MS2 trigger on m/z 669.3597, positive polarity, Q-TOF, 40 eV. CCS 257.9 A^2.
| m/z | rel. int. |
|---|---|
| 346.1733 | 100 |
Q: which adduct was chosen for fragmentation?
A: [2M+Na]+
Q: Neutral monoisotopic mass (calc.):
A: 323.1845
Q: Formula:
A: C16H25N3O4
Q: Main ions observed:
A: 346.1733 C16H25N3NaO4+
